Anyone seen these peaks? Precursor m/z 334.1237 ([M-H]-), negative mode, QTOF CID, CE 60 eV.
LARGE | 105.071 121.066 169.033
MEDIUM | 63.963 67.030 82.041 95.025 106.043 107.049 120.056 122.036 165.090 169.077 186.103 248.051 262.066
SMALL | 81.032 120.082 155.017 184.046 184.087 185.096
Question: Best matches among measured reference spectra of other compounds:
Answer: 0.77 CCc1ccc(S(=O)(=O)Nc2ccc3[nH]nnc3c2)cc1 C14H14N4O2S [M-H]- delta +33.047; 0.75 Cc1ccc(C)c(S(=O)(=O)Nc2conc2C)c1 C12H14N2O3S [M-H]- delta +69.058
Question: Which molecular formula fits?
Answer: C16H21N3O3S
Question: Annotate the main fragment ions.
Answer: 169.033 C8H9O2S-; 105.071 C8H9-; 63.963 O2S-
Question: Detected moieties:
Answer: sulfonamide, benzene ring, pyrazole
Question: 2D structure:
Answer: CCc1cccc(S(=O)(=O)Nc2ccnn2C2CCCOC2)c1
